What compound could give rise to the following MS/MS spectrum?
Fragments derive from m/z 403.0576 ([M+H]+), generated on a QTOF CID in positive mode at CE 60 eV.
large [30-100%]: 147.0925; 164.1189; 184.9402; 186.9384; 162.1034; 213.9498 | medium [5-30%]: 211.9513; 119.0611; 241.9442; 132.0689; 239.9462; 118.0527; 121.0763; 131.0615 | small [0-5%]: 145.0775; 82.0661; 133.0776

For [M+H]+ the neutral molecule weighs 403.0576 - 1.0073 = 402.0503.
Elemental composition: C18H16BrFN4O, +2.9 ppm, RDBE 12.
Peak-by-peak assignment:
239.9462 C9H4BrFNO+, loss of C9H13N3
211.9513 C8H4BrFN+, loss of C10H13N3O
121.0763 C7H9N2+, loss of C11H8BrFN2O
118.0527 C7H6N2+, loss of C11H11BrFN2O
82.0661 C5H8N+, loss of C13H9BrFN3O
The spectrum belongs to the C18H16BrFN4O compound O=C(c1cc2c(F)cc(Br)cc2[nH]1)N1CCC(c2cnccn2)CC1.
